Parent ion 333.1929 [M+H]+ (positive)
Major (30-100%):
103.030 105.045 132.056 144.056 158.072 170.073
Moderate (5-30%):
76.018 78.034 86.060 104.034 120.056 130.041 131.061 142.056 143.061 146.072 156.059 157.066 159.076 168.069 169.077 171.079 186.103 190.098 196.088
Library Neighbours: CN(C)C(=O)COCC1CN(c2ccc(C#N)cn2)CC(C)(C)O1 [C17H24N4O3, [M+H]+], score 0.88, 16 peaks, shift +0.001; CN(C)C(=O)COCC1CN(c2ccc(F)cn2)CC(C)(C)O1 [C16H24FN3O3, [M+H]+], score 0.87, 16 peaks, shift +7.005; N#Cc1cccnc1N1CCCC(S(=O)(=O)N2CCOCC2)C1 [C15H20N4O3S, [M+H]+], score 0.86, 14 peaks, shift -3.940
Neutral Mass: 332.1848
Formula: C17H24N4O3
Fragments: 170.073 C10H8N3+; 158.072 C9H8N3+; 132.056 C7H6N3+; 105.045 C6H5N2+; 103.030 C6H3N2+
Smiles: CN(C)C(=O)COCC1CN(c2ncccc2C#N)CC(C)(C)O1
Instrument: Bruker timsTOF Pro 2
Collision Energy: 60 eV
Ccs: 177.2
